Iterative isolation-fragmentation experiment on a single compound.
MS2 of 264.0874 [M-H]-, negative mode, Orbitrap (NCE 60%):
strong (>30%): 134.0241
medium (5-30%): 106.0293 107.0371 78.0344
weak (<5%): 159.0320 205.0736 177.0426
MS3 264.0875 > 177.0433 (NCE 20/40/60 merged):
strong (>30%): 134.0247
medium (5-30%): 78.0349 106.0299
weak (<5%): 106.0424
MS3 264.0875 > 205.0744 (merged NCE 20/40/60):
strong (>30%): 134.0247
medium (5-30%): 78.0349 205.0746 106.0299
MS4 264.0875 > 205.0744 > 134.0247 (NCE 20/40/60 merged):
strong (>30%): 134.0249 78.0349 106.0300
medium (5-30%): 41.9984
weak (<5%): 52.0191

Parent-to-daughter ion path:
C13H14NO5- -(C4H7O2)-> C9H7NO3-
C13H14NO5- -(C2H3O2)-> C11H11NO3- -(C4H7O)-> C7H4NO2-
- Neutral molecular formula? C13H15NO5
- Compound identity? 5-methoxy-2-[(2S)-oxolane-2-amido]benzoic acid
- SMILES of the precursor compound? COc1ccc(NC(=O)C2CCCO2)c(C(=O)O)c1
